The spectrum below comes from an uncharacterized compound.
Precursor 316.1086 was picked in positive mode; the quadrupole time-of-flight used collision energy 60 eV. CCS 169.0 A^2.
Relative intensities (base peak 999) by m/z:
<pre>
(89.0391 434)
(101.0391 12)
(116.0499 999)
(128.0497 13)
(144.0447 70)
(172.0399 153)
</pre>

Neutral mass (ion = [M+H]+): 316.1086 - 1.0073 = 315.1013 Da.
Got 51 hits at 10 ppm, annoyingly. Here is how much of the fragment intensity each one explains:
C12H13N9S -0.4 ppm, 100%
C19H13N3O2 +1.7 ppm, 100%
C16H14FN3O3 -1.9 ppm, 100%
C14H14ClN7 +4.5 ppm, 100%
Fragment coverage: C19H13N3O2 equals C12H13N9S. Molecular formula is C19H13N3O2 (+1.7 ppm, RDBE 15).
Breaking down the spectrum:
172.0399 C10H6NO2+, loss of C9H8N2
144.0447 C9H6NO+, loss of C10H8N2O
116.0499 C8H6N+, loss of C11H8N2O2
We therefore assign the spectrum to O=C(Nc1cccc2cccnc12)c1cccc2ccc(O)nc12, a compound of formula C19H13N3O2.
